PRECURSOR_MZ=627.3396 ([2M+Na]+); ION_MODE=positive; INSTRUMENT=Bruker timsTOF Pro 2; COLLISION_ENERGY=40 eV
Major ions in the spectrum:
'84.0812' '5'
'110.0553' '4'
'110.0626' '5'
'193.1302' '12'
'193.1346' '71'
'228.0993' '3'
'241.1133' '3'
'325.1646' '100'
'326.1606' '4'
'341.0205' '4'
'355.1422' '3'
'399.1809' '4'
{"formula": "C16H22N4O2", "fragments": "325.1646 C16H22N4NaO2+, 193.1346 C11H17N2O+, 84.0812 C5H10N+", "smiles": "C1CC1c1nc(C2CCCCN2Cc2nc(C)c(C)o2)no1", "name": "2-(5-cyclopropyl-1,2,4-oxadiazol-3-yl)-1-[(4,5-dimethyl-1,3-oxazol-2-yl)methyl]piperidine"}
